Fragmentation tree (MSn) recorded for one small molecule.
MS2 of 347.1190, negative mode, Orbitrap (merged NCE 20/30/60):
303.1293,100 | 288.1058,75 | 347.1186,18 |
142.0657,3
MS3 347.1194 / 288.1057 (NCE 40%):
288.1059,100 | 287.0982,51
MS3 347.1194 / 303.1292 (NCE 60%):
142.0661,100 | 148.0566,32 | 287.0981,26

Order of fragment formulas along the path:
C21H16FN2O2-, minus C2H3O2 gives C19H13FN2-
C21H16FN2O2-, minus CO2 gives C20H16FN2-
1. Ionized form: [M-H]-
2. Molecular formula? C21H17FN2O2
3. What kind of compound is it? Organoheterocyclic compounds > Indoles and derivatives > Indolyl carboxylic acids and derivatives
4. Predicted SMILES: Fc1ccc2c(c1)c(Cc1ccc3ccccc3n1)c(C)n2CC(=O)O
